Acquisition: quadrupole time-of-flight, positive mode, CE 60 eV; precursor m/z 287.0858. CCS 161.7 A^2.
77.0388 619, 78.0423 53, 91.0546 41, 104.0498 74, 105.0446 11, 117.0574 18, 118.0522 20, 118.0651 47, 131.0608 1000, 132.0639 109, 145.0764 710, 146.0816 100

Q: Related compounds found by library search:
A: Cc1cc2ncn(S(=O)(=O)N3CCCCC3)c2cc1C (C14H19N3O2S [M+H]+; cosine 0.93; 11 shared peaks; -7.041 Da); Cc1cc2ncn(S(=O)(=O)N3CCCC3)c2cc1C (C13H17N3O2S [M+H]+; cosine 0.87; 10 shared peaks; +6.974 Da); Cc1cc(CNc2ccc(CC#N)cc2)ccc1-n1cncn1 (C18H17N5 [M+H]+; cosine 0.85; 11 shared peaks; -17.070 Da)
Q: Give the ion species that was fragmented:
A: [M+H]+
Q: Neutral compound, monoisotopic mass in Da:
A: 286.0776
Q: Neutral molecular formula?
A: C15H14N2O2S
Q: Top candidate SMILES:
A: Cc1cc2ncn(S(=O)(=O)c3ccccc3)c2cc1C
